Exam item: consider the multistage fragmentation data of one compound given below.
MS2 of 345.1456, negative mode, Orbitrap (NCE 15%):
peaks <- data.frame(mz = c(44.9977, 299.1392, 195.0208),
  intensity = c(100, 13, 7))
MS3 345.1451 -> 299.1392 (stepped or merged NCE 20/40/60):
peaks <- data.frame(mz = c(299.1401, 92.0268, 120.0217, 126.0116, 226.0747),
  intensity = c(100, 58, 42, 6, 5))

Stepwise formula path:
C18H21N2O5- -(CH2O2)-> C17H19N2O3-
1. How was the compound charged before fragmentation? [M+HCOO]-
2. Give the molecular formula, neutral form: C17H20N2O3
3. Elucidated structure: CCOCCOc1ccc(C(=O)NCc2cccnc2)cc1
